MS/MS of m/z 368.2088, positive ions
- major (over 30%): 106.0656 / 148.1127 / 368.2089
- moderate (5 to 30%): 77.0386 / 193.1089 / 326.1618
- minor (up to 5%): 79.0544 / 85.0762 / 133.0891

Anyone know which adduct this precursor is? [M+H]+. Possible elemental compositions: C20H25N5O2 (+1.9 ppm), C20H33NOS2 (+3.2 ppm), C18H35Cl2NO2 (-8.1 ppm); 35 CHNOPSFCl formulas within 10 ppm. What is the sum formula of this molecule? C20H25N5O2. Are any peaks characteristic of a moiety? 77.0386 = phenyl. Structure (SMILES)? Cc1nc(C#N)c(N2CCN(C(=O)CN(c3ccccc3)C(C)C)CC2)o1. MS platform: Bruker timsTOF Pro 2. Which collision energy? stepped 20/40/60 eV. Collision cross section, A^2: 186.3.
